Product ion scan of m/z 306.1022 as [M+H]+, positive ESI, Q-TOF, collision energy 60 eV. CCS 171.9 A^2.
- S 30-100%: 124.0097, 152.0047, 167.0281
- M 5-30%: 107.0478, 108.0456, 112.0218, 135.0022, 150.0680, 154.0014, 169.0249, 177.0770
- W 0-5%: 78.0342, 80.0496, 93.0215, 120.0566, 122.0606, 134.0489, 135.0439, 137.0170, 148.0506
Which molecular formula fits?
C13H15N5O2S
Please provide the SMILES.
COc1ccc(-n2cnnc2SCC(=O)NC2CC2)cn1
